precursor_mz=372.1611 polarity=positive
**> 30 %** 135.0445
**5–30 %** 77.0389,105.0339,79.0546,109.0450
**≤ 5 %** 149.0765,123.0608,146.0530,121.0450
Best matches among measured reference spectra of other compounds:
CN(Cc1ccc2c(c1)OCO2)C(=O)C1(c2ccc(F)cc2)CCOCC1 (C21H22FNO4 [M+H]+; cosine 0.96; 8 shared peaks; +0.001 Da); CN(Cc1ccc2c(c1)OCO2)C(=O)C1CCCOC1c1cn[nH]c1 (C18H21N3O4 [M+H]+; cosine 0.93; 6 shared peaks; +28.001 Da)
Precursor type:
[M+H]+
What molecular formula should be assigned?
C21H22FNO4
Best-matching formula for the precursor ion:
C21H23FNO4+
Please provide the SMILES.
C(=O)(N(C)Cc1ccc2c(c1)OCO2)C1(c2cccc(F)c2)CCOCC1
Instrument:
Bruker timsTOF Pro 2
Energy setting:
60 eV
CCS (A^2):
182.5
